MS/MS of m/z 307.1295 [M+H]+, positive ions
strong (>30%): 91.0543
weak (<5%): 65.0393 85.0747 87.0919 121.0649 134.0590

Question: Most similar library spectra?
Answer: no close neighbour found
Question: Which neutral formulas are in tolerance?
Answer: C15H18N2O5 (+2.1 ppm), C8H16ClFN10 (-3.2 ppm), C13H23O6P (-3.3 ppm), C12H22ClF3O3 (+4.1 ppm), C10H16F2N6O3 (-9.7 ppm); 38 CHNOPSFCl formulas within 10 ppm
Question: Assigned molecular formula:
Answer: C15H18N2O5
Question: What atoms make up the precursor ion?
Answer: C15H19N2O5+
Question: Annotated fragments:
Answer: 134.0590 C8H8NO+, 91.0543 C7H7+, 87.0919 C4H11N2+, 85.0747 C4H9N2+
Question: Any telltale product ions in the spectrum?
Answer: 91.0543 = benzyl/tropylium
Question: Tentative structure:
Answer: COc1ccccc1CC(=O)N1CCN(C(=O)C(=O)O)CC1
Question: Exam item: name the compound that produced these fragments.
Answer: 2-{4-[2-(2-methoxyphenyl)acetyl]piperazin-1-yl}-2-oxoacetic acid
Question: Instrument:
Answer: Bruker timsTOF Pro 2
Question: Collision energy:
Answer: 60 eV
Question: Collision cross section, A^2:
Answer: 170.5
